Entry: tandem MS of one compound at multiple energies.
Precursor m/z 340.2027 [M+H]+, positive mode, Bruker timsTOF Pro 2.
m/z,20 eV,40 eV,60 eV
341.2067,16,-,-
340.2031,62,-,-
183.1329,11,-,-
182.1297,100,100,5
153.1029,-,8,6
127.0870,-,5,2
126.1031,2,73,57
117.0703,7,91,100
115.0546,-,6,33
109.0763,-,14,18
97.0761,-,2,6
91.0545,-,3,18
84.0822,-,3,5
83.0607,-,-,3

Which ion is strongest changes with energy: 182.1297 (C9H16N3O+) at the low end, 117.0703 (C9H9+) at the high end.
fragments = 182.1297 C9H16N3O+, 126.1031 C6H12N3+, 117.0703 C9H9+, 115.0546 C9H7+, 109.0763 C6H9N2+, 91.0545 C7H7+
formula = C20H25N3O2
smiles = O=C(CC1CCc2ccccc21)N1CCCC(c2noc(CC)n2)C1
